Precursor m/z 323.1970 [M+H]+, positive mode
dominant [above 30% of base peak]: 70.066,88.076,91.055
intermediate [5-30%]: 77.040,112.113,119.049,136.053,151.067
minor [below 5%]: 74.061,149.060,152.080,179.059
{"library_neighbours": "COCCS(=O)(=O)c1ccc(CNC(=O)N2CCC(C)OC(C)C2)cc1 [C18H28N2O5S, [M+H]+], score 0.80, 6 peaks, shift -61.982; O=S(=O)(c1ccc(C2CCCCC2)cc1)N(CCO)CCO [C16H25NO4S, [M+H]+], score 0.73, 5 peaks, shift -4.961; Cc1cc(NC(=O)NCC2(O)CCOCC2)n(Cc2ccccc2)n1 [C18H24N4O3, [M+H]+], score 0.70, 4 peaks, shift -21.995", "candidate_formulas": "C10H26N8O2S (-0.7 ppm), C17H26N2O4 (+1.4 ppm), C16H29F2O2P (+7.4 ppm); 24 CHNOPSFCl formulas within 10 ppm", "formula": "C17H26N2O4", "precursor_ion": "C17H27N2O4+", "fragments": "119.049 C8H7O+; 112.113 C7H14N+; 91.055 C7H7+; 88.076 C4H10NO+; 70.066 C4H8N+", "diagnostic_ions": "91.055 = benzyl/tropylium, 77.040 = phenyl", "rdbe": "6", "groups": "phenol; methoxy; urea; benzene ring", "smiles": "COc1cc(CCNC(=O)N2CCC(C)OC(C)C2)ccc1O", "instrument": "Bruker timsTOF Pro 2", "collision_energy": "60 eV", "ccs": "175.1"}
